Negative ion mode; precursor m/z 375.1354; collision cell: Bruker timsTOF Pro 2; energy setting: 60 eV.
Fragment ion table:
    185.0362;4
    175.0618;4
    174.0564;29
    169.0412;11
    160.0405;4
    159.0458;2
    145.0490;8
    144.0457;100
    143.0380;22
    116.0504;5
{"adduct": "[M-H]-", "fragments": "174.0564 C10H8NO2-; 169.0412 C10H5N2O-; 144.0457 C9H6NO-; 143.0380 C9H5NO-; 116.0504 C8H6N-", "formula": "C22H20N2O4", "rdbe": "14", "groups": "amide; benzene ring; pyridine; furan", "smiles": "CCOc1cccc2cc(C(C)NC(=O)c3c[nH]c(=O)c4ccccc34)oc12", "name": "N-[1-(7-ethoxy-1-benzofuran-2-yl)ethyl]-1-oxo-1,2-dihydroisoquinoline-4-carboxamide"}
